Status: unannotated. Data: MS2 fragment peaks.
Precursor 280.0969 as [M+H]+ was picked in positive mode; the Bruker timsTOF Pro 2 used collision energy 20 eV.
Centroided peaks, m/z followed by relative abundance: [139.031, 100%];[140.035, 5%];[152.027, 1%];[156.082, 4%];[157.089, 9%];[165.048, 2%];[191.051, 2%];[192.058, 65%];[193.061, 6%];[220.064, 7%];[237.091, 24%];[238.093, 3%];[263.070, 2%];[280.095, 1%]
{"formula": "C12H14ClN5O", "smiles": "Cc1cc(Cl)ccc1Cn1cc(CNC(N)=O)nn1"}
